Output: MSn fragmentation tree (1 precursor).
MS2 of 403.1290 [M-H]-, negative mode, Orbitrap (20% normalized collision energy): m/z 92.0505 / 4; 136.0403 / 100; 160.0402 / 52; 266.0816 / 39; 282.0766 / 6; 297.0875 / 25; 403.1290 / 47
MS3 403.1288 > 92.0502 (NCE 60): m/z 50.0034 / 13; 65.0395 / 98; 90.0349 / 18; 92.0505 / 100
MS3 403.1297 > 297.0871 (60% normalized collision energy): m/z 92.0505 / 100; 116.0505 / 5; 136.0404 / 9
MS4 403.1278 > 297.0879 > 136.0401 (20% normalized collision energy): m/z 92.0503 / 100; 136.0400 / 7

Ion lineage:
C23H19N2O5- -(C17H13NO5)-> C6H6N-
C23H19N2O5- -(C7H6O)-> C16H13N2O4- -(C9H7NO2)-> C7H6NO2-
FORMULA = C23H20N2O5
NAME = bentiromide
SMILES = O=C(O)c1ccc(NC(=O)C(Cc2ccc(O)cc2)NC(=O)c2ccccc2)cc1
